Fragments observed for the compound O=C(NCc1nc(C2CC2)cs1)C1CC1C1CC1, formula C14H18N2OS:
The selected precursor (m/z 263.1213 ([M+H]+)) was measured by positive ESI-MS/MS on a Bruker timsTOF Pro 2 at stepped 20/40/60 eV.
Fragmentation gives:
strong (>30%): 263.1216 [C14H19N2OS+] 138.0377 [C7H8NS+] 81.0706 [C6H9+] 155.0641 [C7H11N2S+] 79.0549 [C6H7+]
medium (5-30%): 97.0113 109.0655 [C7H9O+] 77.0393 [C6H5+]
